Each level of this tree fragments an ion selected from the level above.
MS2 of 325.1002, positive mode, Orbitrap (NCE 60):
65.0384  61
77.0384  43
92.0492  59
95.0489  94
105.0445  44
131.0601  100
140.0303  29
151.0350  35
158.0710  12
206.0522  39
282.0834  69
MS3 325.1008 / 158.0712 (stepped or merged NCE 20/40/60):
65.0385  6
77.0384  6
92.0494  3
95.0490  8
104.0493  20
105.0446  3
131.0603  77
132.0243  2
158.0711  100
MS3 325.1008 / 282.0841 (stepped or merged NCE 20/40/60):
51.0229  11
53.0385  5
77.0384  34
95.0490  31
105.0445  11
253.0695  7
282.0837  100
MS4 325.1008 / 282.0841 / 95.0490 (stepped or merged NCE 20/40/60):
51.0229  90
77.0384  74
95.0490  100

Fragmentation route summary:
C16H11F2N6+, minus HN3 gives C16H10F2N3+
{"adduct": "[M+H]+", "formula": "C16H10F2N6", "smiles": "Fc1cc(F)cc(-c2[nH]ncc2-c2nnnn2-c2ccccc2)c1"}
